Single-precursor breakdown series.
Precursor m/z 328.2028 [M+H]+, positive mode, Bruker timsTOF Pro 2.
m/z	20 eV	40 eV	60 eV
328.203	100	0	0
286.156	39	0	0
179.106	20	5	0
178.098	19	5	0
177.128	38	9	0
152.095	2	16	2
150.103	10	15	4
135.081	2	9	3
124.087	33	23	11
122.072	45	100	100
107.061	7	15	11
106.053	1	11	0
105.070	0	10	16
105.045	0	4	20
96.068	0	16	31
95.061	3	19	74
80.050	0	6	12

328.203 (C19H26N3O2+) is most intense at low collision energy but is overtaken by 122.072 (C6H8N3+) at high collision energy.
FRAGMENTS: 286.156 C16H20N3O2+, 178.098 C9H12N3O+, 177.128 C12H17O+, 150.103 C8H12N3+, 124.087 C6H10N3+, 122.072 C6H8N3+, 107.061 C6H7N2+, 106.053 C6H6N2+
FORMULA: C19H25N3O2
SMILES: Cc1ccc(C(C)C)c(OC(C)C(=O)N2CCc3[nH]ncc3C2)c1
